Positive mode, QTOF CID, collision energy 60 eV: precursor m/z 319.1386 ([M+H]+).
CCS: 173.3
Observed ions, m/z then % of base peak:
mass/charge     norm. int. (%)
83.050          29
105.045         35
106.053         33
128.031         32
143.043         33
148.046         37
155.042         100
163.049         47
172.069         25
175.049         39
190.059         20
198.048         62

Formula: C13H17F3N4O2
Smiles: NCC1CCC(C(=O)N2CCc3[nH]nc(C(F)(F)F)c3C2)O1
